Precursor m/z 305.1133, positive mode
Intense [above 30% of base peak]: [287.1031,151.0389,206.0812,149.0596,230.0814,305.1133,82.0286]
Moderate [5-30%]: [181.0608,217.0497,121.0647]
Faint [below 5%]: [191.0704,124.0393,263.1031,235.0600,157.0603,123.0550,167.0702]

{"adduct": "[M+H]+", "candidate_formulas": "C15H16N2O5 (+0.3 ppm), C7H18ClFN6O4 (-0.6 ppm), C8H22ClN4O4P (-2.3 ppm); 25 CHNOPSFCl formulas within 5 ppm", "formula": "C15H16N2O5", "groups": "ketone, methoxy, benzene ring, pyrimidine", "smiles": "COc1ccc(C(C)=O)c(Oc2cc(=O)n(C)c(=O)n2C)c1", "instrument": "Orbitrap ID-X", "collision_energy": "NCE 30"}
